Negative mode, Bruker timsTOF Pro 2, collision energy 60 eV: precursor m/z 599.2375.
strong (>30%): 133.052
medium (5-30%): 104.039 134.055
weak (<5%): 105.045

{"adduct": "[2M-H]-", "formula": "C15H16N4O3", "groups": "carboxylic acid; amide; benzene ring", "name": "2-[(1H-1,2,3-benzotriazol-5-yl)carbamoyl]spiro[3.3]heptane-2-carboxylic acid", "smiles": "O=C(O)C1(C(=O)Nc2ccc3[nH]nnc3c2)CC2(CCC2)C1"}
